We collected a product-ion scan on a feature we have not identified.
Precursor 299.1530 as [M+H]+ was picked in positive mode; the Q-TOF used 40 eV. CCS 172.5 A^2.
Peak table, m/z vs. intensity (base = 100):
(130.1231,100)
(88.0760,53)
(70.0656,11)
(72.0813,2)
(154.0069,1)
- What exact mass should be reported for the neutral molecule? 298.1448
- State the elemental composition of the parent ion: C15H24ClN2O2+
- What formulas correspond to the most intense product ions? 130.1231 C7H16NO+; 88.0760 C4H10NO+; 70.0656 C4H8N+
- The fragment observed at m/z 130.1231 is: C7H16NO+
- The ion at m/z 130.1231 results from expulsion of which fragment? C8H8ClNO
- What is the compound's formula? C15H23ClN2O2
- Unsaturation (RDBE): 5
- Annotated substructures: amide; alcohol; tertiary amine; benzene ring; aryl chloride
- Structure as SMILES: CC(O)CN(CCC(=O)Nc1ccccc1Cl)C(C)C
